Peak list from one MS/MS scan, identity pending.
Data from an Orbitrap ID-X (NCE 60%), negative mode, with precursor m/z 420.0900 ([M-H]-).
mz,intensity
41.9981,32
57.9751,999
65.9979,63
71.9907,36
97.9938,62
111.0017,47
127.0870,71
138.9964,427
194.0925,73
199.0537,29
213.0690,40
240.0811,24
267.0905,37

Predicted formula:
C18H20ClN5O3S
functional_groups:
amide; urea; benzene ring; piperidine; thiazole; aryl chloride
Translate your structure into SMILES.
NC(=O)C1CCN(C(=O)Cc2csc(NC(=O)Nc3ccc(Cl)cc3)n2)CC1
Proposed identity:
1-[2-(2-{[(4-CHLOROPHENYL)CARBAMOYL]AMINO}-1,3-THIAZOL-4-YL)ACETYL]PIPERIDINE-4-CARBOXAMIDE
